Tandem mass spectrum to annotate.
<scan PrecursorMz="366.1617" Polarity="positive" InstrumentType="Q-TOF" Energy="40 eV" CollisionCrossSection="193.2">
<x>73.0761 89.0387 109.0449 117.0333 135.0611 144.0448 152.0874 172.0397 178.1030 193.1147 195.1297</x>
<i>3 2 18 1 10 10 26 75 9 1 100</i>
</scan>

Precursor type [M+H]+; M(neutral) = 366.1617 - 1.0073 = 365.1544 Da.
Formula: C21H20FN3O2, +1.3 ppm, RDBE 13 (one of 75 candidates at 10 ppm).
Product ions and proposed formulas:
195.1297 C11H16FN2+, loss of C10H5NO2
178.1030 C11H13FN+, loss of C10H8N2O2
172.0397 C10H6NO2+, loss of C11H15FN2
152.0874 C9H11FN+, loss of C12H10N2O2
144.0448 C9H6NO+, loss of C12H15FN2O
135.0611 C9H8F+, loss of C12H13N3O2
109.0449 C7H6F+, loss of C14H15N3O2; fluorobenzyl
Pretty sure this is 4-{3-[(4-fluorophenyl)methyl]piperazine-1-carbonyl}-1,2-dihydroisoquinolin-1-one, C21H20FN3O2, SMILES O=C(c1c[nH]c(=O)c2ccccc12)N1CCNC(Cc2ccc(F)cc2)C1.
